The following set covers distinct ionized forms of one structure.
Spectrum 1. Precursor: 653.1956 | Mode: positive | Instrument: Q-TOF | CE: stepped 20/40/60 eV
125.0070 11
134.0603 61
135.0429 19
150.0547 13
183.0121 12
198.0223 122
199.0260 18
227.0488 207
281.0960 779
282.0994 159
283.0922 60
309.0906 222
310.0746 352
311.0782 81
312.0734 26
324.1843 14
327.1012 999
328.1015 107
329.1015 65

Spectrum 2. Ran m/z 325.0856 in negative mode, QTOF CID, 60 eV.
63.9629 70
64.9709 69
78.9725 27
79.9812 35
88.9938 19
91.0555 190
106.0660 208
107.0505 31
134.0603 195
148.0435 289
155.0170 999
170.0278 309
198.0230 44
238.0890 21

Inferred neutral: 326.0942 from 653.1956 as [2M+H]+, 326.0929 from 325.0856 as [M-H]-
formula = C14H18N2O5S
fragments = from the [M-H]- precursor, 170.0278 C7H8NO2S-; 155.0170 C7H7O2S-; 148.0435 C5H10NO2S-; 134.0603 C8H8NO-; 106.0660 C7H8N-
smiles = Cc1ccc(S(=O)(=O)N2CCCC(C(=O)O)C2)cc1C(N)=O
name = 1-(3-carbamoyl-4-methylbenzenesulfonyl)piperidine-3-carboxylic acid
